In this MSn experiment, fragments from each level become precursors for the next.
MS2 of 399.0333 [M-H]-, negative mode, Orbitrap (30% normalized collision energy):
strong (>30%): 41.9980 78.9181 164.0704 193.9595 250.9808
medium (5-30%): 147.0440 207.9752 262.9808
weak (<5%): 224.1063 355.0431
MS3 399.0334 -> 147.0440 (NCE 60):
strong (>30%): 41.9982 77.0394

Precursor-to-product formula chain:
C19H16BrN2O3- -(C10H9BrN2O)-> C9H7O2-
Determine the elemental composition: C19H17BrN2O3. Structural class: Amino acids, peptides, and analogues. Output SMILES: O=C(Cn1ccc2c(Br)cccc21)NC(Cc1ccccc1)C(=O)O.
